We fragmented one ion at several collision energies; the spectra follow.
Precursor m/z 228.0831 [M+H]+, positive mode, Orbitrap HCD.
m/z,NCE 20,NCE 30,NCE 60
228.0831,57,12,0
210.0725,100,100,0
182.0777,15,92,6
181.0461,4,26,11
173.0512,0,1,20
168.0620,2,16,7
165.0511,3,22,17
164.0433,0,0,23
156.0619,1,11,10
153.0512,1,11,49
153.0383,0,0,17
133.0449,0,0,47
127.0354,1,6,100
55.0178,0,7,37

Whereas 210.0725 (C11H10F2NO+) is the most intense fragment under gentle conditions, 127.0354 (C7H5F2+) prevails under harsh ones.
FRAGMENTS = 210.0725 C11H10F2NO+, 182.0777 C10H10F2N+, 181.0461 C10H7F2O+, 168.0620 C9H8F2N+, 165.0511 C10H7F2+, 164.0433 C10H6F2+, 156.0619 C8H8F2N+, 153.0512 C9H7F2+
FORMULA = C11H11F2NO2
SMILES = O=C(O)C1CNCC1c1ccc(F)cc1F
NAME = (3S,4R)-4-(2,4-DIFLUOROPHENYL)PYRROLIDINE-3-CARBOXYLIC ACID
